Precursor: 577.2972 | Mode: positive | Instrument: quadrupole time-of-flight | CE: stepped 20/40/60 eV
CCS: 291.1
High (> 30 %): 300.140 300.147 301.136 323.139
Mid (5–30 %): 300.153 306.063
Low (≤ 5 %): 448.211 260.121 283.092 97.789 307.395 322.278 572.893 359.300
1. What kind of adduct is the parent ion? [2M+Na]+
2. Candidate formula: C13H19N5O2
